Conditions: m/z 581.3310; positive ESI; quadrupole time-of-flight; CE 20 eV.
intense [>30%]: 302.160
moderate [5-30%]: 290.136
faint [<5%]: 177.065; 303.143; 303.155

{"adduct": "[2M+Na]+", "formula": "C13H21N5O2", "name": "rac-(3aR,7aS)-1-(2-methoxyethyl)-5-[(1H-pyrazol-3-yl)methyl]-octahydro-1H-imidazo[4,5-c]pyridin-2-one", "smiles": "COCCN1C(=O)NC2CN(Cc3cc[nH]n3)CCC21"}
